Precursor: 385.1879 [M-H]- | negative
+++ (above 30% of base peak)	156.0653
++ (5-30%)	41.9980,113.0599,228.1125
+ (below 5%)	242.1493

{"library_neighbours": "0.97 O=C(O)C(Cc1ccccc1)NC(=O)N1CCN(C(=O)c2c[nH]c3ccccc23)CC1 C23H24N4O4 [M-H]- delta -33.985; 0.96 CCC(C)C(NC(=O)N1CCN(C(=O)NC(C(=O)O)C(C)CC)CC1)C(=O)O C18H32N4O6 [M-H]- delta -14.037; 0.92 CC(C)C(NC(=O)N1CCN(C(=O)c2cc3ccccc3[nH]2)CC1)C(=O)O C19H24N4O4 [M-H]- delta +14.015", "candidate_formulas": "C20H26N4O4 (-0.6 ppm), C16H30F3N2O3P (+1.5 ppm), C22H33Cl2F (+2.2 ppm), C17H35FO4S2 (-2.3 ppm), C13H26N10O2S (-2.4 ppm); 39 CHNOPSFCl formulas within 5 ppm", "formula": "C20H26N4O4", "fragments": "41.9980 CNO-", "rdbe": "10", "smiles": "CCC(C)C(NC(=O)N1CCN(C(=O)c2cc3ccccc3[nH]2)CC1)C(=O)O", "instrument": "Orbitrap ID-X", "collision_energy": "NCE 30%"}
